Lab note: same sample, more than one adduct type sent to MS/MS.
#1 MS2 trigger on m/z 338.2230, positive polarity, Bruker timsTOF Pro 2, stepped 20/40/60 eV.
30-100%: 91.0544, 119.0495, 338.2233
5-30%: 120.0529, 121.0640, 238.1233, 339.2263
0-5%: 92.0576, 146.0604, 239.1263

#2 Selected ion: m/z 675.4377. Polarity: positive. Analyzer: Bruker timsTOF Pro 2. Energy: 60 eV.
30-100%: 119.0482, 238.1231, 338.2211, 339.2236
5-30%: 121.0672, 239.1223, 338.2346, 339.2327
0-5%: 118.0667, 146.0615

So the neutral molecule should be 337.2157 from 338.2230 as [M+H]+, 337.2152 from 675.4377 as [2M+H]+.
Which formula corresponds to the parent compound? C21H27N3O
Note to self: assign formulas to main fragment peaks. from the [M+H]+ precursor, 238.1233 C16H16NO+, 146.0604 C9H8NO+, 121.0640 C8H9O+, 119.0495 C8H7O+, 91.0544 C7H7+
Known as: 3-methyl-N-{4-[2-(4-methylpiperazin-1-yl)ethyl]phenyl}benzamide
Any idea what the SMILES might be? Cc1cccc(C(=O)Nc2ccc(CCN3CCN(C)CC3)cc2)c1
